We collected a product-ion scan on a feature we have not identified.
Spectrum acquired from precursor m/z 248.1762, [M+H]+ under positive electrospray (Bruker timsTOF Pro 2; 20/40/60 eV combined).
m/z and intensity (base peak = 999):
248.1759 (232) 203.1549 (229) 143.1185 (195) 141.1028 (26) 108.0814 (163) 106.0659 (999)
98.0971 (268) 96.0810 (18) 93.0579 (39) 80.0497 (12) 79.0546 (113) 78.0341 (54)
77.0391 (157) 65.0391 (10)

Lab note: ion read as [M+H]+, so M = 248.1762 - 1.0073 = 247.1689 Da.
We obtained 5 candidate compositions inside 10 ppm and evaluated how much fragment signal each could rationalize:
C14H21N3O +1.9 ppm, 100%
C11H22FN3O2 -2.8 ppm, 32%
C12H26NO2P -4.8 ppm, 13%
C7H18FN9 +8.1 ppm, 27%
Fragments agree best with C14H21N3O, which has 6 rings plus double bonds and a +1.9 ppm error.
The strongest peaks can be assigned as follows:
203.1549 C13H19N2+, loss of formamide (or NH3 + CO) (CH3NO)
143.1185 C7H15N2O+, loss of C7H7N
108.0814 C7H10N+, loss of C7H12N2O
106.0659 C7H8N+, loss of C7H14N2O
98.0971 C6H12N+, loss of C8H10N2O
79.0546 C6H7+, loss of C8H15N3O
77.0391 C6H5+, loss of C8H17N3O
Candidate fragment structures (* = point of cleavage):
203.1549 *C1(C)CCCCN1Cc1cccnc1C
143.1185 *N1CCCCC1(C)C(N)=O
108.0814 *Cc1cccnc1C
106.0659 *Cc1cccnc1C
Answer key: 2-methyl-1-[(2-methylpyridin-3-yl)methyl]piperidine-2-carboxamide (C14H21N3O); SMILES Cc1ncccc1CN1CCCCC1(C)C(N)=O
